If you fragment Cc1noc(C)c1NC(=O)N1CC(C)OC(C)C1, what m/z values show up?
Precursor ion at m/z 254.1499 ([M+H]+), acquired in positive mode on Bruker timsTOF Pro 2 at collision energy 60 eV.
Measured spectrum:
68.0508 (45) "C4H6N+"
79.0549 (31) "C6H7+"
80.0502 (40) "C5H6N+"
82.0666 (41) "C5H8N+"
84.0459 (17) "C4H6NO+"
94.0668 (7) "C6H8N+"
98.0975 (100) "C6H12N+"
